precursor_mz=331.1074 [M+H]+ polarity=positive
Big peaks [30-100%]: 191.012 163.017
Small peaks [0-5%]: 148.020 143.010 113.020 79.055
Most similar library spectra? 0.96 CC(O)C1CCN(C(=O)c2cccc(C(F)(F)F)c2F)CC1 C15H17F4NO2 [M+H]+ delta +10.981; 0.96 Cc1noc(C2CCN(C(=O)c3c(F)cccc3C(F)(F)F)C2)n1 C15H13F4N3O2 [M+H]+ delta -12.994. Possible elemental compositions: C13H19F4O3P (-2.0 ppm), C15H14F4N2O2 (+3.0 ppm), C13H19FN4OS2 (+5.1 ppm), C9H22N4O5S2 (-9.2 ppm); 79 CHNOPSFCl formulas within 10 ppm. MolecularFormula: C15H14F4N2O2. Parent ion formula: C15H15F4N2O2+. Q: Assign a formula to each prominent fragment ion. 191.012 C8H3F4O+, 163.017 C7H3F4+, 143.010 C7H2F3+. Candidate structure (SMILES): O=C1NCC2C1CCCN2C(=O)c1c(F)cccc1C(F)(F)F. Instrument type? Bruker timsTOF Pro 2. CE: 60 eV.
